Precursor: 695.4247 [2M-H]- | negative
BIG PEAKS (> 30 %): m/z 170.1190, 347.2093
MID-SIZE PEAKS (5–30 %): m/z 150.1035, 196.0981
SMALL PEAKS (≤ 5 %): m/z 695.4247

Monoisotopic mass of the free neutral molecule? 348.2161. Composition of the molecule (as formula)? C18H28N4O3. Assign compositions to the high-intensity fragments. 347.2093 C18H27N4O3-; 196.0981 C10H14NO3-; 170.1190 C9H16NO2-; 150.1035 C8H12N3-. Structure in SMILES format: CC(C)Cc1ncc(NC(=O)NC(C)C2CC(C(=O)O)C2(C)C)cn1. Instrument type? Bruker timsTOF Pro 2. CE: stepped 20/40/60 eV. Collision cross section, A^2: 284.2.
